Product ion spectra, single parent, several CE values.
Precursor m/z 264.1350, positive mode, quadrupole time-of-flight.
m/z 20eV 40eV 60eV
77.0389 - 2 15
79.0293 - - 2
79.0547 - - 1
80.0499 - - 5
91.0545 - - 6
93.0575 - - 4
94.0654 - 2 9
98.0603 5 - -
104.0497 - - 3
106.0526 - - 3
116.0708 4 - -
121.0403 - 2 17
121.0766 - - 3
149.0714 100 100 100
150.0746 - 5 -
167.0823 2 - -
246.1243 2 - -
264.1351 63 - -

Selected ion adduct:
[M+H]+
Fragment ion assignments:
149.0714 C8H9N2O+; 121.0403 C6H5N2O+
Molecular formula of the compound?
C13H17N3O3
Name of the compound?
1-(4,5,6,7-tetrahydro-1H-indazole-3-carbonyl)pyrrolidine-3-carboxylic acid
SMILES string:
C1C(C(=O)O)CCN1C(=O)c1n[nH]c2c1CCCC2
